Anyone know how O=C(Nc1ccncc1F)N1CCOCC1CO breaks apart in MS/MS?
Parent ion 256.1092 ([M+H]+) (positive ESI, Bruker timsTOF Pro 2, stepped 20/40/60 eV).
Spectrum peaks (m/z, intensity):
70.0659=3 "C4H8N+"
96.0249=7 "C5H3FN+"
100.0764=4 "C5H10NO+"
113.0514=100 "C5H6FN2+"
118.0868=32 "C5H12NO2+"
139.0307=73 "C6H4FN2O+"
144.0660=8 "C6H10NO3+"
256.1098=15 "C11H15FN3O3+"
Ion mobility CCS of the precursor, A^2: 157.0
